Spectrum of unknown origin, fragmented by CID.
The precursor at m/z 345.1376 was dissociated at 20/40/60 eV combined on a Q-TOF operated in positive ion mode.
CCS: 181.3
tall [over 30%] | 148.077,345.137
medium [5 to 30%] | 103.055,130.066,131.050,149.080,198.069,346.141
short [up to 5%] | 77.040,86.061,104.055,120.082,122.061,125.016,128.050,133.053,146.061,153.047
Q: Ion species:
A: [M+H]+
Q: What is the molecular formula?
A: C19H21ClN2O2
Q: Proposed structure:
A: CC(C)(C(=O)NC1CCCc2[nH]c(=O)ccc21)c1ccccc1Cl
